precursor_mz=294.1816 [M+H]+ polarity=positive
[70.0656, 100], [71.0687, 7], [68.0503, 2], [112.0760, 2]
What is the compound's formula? C15H23N3O3. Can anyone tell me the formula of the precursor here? C15H24N3O3+. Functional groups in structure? amide, tertiary amine, pyrrolidine, furan. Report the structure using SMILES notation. C1CCN(C(C)=O)C1C(=O)NCC(c1ccco1)N(C)C. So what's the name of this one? (2S)-1-acetyl-N-[2-(dimethylamino)-2-(furan-2-yl)ethyl]pyrrolidine-2-carboxamide. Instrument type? Bruker timsTOF Pro 2. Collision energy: 60 eV. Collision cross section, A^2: 163.2.
